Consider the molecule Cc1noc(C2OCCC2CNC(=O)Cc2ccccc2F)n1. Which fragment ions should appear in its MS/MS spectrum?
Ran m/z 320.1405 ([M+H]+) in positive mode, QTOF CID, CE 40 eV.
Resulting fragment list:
strong	83.050 [C5H7O+], 109.045 [C7H6F+]
medium	69.046 [C3H5N2+], 167.082
weak	71.050 [C4H7O+], 97.029, 100.076 [C5H10NO+], 126.056, 137.072, 184.109 [C8H14N3O2+]
Ion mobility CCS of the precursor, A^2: 170.0
